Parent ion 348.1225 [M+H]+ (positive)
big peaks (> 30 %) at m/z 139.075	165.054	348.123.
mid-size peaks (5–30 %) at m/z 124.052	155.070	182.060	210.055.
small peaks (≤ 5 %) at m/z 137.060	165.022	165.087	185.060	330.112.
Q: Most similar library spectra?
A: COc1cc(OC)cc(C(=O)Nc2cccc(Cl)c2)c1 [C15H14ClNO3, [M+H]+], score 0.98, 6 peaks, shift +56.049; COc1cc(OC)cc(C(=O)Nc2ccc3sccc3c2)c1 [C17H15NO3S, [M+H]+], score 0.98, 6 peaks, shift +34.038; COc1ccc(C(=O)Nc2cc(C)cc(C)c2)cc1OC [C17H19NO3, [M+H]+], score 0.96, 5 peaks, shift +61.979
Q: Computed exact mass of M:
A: 347.1158
Q: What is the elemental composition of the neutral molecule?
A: C21H17NO4
Q: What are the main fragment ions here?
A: 165.054 C9H9O3+, 139.075 C8H11O2+, 124.052 C7H8O2+
Q: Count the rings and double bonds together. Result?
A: 14
Q: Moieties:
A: amide, methoxy, benzene ring, furan
Q: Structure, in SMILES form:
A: COc1cc(OC)cc(C(=O)Nc2ccc3c(c2)oc2ccccc23)c1
Q: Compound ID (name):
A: N-dibenzofuran-3-yl-3,5-dimethoxybenzamide
Q: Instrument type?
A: Orbitrap ID-X
Q: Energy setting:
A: NCE 30%
